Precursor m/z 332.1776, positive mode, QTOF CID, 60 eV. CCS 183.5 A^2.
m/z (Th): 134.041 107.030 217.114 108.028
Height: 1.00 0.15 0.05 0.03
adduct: [M+H]+
precursor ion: C18H23FN3O2+
fragments: 217.114 C13H14FN2+, 134.041 C8H5FN+, 107.030 C7H4F+
formula: C18H22FN3O2
groups: amide; tertiary amine; nitrile; benzene ring; piperidine; morpholine; aryl fluoride
smiles: N#Cc1ccc(CN2CCCCC2C(=O)N2CCOCC2)cc1F
